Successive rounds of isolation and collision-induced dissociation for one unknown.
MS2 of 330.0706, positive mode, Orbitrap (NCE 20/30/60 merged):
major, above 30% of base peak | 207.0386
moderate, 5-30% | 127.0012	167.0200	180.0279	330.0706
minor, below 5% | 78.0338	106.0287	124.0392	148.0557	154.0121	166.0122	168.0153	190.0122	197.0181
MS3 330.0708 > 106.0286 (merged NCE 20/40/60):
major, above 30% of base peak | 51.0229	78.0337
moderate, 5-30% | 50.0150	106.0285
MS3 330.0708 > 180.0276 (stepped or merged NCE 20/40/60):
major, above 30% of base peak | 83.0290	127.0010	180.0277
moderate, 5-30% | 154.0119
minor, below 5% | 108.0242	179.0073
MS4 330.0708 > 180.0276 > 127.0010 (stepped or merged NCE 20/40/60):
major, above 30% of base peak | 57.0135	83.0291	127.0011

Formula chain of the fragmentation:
C16H13FN3O2S+ -(C10H9FN2OS)-> C6H4NO+
C16H13FN3O2S+ -(C7H6N2O2)-> C9H7FNS+ -(C3H3N)-> C6H4FS+
Q: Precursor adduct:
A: [M+H]+
Q: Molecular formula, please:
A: C16H12FN3O2S
Q: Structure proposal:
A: O=C(OC1CN(c2nc3ccc(F)cc3s2)C1)c1cccnc1
